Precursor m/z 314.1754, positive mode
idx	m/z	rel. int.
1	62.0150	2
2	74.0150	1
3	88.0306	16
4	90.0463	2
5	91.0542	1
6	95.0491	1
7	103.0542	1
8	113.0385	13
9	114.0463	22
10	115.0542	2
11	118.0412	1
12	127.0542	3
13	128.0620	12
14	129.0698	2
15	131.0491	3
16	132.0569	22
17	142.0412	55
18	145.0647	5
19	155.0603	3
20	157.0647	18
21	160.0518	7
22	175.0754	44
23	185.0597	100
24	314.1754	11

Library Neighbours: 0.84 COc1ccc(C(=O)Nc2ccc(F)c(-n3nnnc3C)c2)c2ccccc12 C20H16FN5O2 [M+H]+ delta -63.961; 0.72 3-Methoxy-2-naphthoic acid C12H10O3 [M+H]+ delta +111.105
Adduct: [M+H]+
Neutral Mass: 313.1678
Formula: C19H23NO3
Groups: amide; methoxy; benzene ring; piperidine
Smiles: COCC1CCN(C(=O)c2ccc3ccc(OC)cc3c2)CC1
Instrument: Orbitrap ID-X, MSn scans merged into one pseudo-MS2
Collision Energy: merged NCE 20/30/40/60
